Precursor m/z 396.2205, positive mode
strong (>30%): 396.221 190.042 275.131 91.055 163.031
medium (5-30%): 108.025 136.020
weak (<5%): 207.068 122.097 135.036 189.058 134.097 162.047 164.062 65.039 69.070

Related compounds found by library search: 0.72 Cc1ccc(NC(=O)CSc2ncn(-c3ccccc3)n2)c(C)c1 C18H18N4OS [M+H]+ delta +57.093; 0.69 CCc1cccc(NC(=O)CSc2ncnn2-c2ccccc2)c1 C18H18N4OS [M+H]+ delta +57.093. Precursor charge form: [M+H]+. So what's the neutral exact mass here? 395.2121. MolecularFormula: C22H26FN5O. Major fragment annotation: 275.131 C14H16FN4O+, 207.068 C9H8FN4O+, 190.042 C9H5FN3O+, 136.020 C7H3FNO+, 122.097 C8H12N+, 108.025 C6H3FN+, 91.055 C7H7+. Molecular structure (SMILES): CC(C)C(CN(C)Cc1ccccc1)NC(=O)c1ccc(-n2cncn2)c(F)c1. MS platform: Bruker timsTOF Pro 2. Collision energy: stepped 20/40/60 eV. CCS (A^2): 199.7.
